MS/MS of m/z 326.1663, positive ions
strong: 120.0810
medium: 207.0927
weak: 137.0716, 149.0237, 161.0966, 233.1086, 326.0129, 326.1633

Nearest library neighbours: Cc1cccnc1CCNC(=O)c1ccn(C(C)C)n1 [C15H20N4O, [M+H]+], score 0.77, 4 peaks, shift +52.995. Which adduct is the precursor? [M+H]+. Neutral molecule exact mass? 325.1579. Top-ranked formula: C22H19N3. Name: 4-(1,3-diphenylimidazolidin-2-yl)benzonitrile. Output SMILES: N#Cc1ccc(C2N(c3ccccc3)CCN2c2ccccc2)cc1. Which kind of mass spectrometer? Orbitrap ID-X. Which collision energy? NCE 20.
